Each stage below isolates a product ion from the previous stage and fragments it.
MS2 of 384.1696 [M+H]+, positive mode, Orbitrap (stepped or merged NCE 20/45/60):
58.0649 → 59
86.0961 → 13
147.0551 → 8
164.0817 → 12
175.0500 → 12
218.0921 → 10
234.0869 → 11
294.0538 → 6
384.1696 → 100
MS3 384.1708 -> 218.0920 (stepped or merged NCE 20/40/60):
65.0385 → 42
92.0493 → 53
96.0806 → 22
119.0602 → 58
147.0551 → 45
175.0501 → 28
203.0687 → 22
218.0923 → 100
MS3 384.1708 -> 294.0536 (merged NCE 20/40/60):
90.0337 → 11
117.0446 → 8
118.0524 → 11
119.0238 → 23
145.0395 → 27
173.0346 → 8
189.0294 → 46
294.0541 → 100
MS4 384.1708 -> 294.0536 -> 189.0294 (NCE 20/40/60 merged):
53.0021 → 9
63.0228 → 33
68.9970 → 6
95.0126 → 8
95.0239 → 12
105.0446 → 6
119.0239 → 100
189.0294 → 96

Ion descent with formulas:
C16H26N5O4S+ -(C4H14N2)-> C12H12N3O4S+
1. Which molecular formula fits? C16H25N5O4S
2. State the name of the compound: 5-(4-{[3-(DIMETHYLAMINO)PROPYL]SULFAMOYL}-5-METHYLFURAN-2-YL)-N,N-DIMETHYL-1H-PYRAZOLE-4-CARBOXAMIDE
3. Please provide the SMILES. Cc1oc(-c2[nH]ncc2C(=O)N(C)C)cc1S(=O)(=O)NCCCN(C)C
